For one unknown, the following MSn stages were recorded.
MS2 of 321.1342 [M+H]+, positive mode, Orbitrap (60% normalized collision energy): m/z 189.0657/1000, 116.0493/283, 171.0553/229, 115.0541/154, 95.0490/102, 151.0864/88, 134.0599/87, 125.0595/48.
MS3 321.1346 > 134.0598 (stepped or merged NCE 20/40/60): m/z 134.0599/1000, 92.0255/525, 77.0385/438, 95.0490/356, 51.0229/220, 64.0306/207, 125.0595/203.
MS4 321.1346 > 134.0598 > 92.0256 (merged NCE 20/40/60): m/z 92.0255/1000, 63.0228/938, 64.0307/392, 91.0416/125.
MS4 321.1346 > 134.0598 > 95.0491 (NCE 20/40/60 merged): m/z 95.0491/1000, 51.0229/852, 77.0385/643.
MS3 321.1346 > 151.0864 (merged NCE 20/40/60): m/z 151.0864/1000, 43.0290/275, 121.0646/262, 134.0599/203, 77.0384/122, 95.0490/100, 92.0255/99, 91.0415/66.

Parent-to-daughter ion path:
C18H17N4O2+ -(C10H9N3O)-> C8H8NO+ -(C2H4N)-> C6H4O+
C18H17N4O2+ -(C10H9N3O)-> C8H8NO+ -(C2HN)-> C6H7O+
C18H17N4O2+ -(C10H6N2O)-> C8H11N2O+
FORMULA: C18H16N4O2
SMILES: COc1ccc(C=NNC(=O)c2cc(-c3ccccc3)n[nH]2)cc1
